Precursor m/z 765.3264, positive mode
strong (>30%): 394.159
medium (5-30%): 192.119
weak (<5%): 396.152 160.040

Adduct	[2M+Na]+
Formula	C17H26FN3O3S
Groups	sulfone; aniline nitrogen; urea; benzene ring; piperidine; aryl fluoride
Smiles	Cc1cc(F)ccc1N1CCCC(NC(=O)N(C)CCS(C)(=O)=O)C1
Instrument	Bruker timsTOF Pro 2
Collision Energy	stepped 20/40/60 eV
Ccs	261.6
